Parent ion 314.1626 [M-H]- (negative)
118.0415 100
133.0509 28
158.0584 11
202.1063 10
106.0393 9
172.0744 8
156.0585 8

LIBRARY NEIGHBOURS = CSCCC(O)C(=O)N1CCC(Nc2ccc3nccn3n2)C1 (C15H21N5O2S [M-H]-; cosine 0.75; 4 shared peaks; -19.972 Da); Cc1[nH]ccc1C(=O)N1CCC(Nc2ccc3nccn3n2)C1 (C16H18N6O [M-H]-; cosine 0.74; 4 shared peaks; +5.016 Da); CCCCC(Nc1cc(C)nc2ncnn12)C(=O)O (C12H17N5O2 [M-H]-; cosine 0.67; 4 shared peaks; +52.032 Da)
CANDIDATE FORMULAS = C16H21N5O2 (+1.1 ppm), C11H27FN3O4P (-7.8 ppm), C9H26N5O5P (+8.6 ppm); 24 CHNOPSFCl formulas within 10 ppm
FORMULA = C16H21N5O2
FRAGMENTS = 156.0585 C9H6N3-, 133.0509 C6H5N4-, 118.0415 C6H4N3-
SMILES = O=C(C1CCCCO1)N1CCC(Nc2ccc3nccn3n2)C1
INSTRUMENT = Bruker timsTOF Pro 2
COLLISION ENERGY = 60 eV
CCS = 180.5
